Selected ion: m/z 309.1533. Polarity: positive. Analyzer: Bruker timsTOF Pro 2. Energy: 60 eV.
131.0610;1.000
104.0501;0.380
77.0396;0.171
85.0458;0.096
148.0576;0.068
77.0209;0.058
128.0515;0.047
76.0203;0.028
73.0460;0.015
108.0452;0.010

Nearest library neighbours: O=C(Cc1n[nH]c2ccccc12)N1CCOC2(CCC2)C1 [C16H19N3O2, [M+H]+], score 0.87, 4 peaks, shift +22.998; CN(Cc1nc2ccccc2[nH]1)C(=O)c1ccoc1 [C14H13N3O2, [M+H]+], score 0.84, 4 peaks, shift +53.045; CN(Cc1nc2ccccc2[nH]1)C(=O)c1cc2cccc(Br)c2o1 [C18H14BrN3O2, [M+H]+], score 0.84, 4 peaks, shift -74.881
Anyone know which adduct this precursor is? [M+H]+
Formula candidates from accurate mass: C15H18F2N4O (+3.8 ppm), C9H21ClN8O2 (-5.1 ppm), C15H26F2S2 (+5.3 ppm), C14H20N4O4 (-7.9 ppm), C8H15F3N10 (+8.8 ppm); 28 CHNOPSFCl formulas within 10 ppm
So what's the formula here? C15H18F2N4O
Predicted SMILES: CN(Cc1nc2ccccc2[nH]1)C(=O)N1CCC(F)(F)CC1
Any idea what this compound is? N-[(1H-1,3-benzodiazol-2-yl)methyl]-4,4-difluoro-N-methylpiperidine-1-carboxamide
